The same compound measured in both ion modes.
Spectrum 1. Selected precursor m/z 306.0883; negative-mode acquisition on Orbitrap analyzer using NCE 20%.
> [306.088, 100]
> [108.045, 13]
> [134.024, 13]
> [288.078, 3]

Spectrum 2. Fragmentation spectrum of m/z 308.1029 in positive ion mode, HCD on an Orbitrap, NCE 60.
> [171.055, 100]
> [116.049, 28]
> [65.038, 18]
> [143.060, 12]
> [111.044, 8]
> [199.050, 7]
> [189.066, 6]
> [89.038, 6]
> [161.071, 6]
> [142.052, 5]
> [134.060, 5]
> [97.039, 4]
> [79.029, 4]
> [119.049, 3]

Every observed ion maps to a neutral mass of 307.0956 from 306.0883 as [M-H]-; 307.0956 from 308.1029 as [M+H]+.
1. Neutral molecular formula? C17H13N3O3
2. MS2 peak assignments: from the [M-H]- precursor, 134.024 C7H4NO2-, 108.045 C6H6NO-
3. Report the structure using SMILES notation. c1cncc(Oc2cccc(C(=O)Nc3ccccc3O)c2)n1
4. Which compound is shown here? N-(2-hydroxyphenyl)-3-(pyrazin-2-yloxy)benzamide
